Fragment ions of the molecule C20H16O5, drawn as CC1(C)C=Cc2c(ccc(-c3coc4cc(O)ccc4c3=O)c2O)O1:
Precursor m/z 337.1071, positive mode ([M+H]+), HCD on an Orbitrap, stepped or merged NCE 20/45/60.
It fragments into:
#m/z	RelativeIntensity
79.0540	2
81.0696	6
109.0646	4
137.0232	13
201.0545	6
239.0702	7
267.0653	5
283.0604	9
291.1020	2
295.0603	17
309.1130	2
319.0968	4
337.1069	100
